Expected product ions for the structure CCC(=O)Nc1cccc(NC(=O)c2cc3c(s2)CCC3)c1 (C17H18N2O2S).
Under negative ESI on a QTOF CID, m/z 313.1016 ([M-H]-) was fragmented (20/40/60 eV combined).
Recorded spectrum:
peak_mz      abundance    label
--------------------------------------
121.0118     4            C7H5S-
123.0272     43           C7H7S-
133.0405     24           C7H5N2O-
189.0675     89           C10H9N2O2-
313.1020     100          C17H17N2O2S-
CCS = 184.5
